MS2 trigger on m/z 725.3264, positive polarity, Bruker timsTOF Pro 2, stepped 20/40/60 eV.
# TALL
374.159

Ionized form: [2M+Na]+
What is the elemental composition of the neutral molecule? C19H21N5O2
The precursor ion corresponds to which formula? C38H42N10NaO4+
